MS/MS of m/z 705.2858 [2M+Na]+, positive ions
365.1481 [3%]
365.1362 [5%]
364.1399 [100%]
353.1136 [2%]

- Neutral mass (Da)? 341.1488
- What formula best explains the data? C17H19N5O3
- Which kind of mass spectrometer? Bruker timsTOF Pro 2
- Energy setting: 20/40/60 eV combined
- CCS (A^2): 250.2
